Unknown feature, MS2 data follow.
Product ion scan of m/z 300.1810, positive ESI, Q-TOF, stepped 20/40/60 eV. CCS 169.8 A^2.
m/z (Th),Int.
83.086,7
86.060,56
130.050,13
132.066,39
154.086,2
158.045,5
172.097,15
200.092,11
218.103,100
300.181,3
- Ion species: [M+H]+
- what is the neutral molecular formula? C15H25NO5
- Structure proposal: CCC(OC1CCCCC1)C(=O)N1CCOC(C(=O)O)C1
